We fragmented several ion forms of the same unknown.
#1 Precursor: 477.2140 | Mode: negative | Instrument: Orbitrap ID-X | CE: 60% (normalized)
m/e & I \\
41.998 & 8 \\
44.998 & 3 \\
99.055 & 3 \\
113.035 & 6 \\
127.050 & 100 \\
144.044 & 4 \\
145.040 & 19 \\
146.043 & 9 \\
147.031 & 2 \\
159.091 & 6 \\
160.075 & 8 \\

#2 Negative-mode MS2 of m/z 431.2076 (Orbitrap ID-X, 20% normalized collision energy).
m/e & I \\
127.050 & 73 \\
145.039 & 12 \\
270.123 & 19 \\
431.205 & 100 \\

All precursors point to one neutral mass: 432.2158 from 477.2140 as [M+HCOO]-, 432.2149 from 431.2076 as [M-H]-.
Which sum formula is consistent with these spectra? C25H28N4O3
Major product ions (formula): from the [M-H]- precursor, 270.123 C15H16N3O2-, 127.050 C5H7N2O2-
Inferred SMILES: CCC(NC(=O)c1cc2cc(OC)ccc2n1C)C(=O)NCCc1c[nH]c2ccccc12
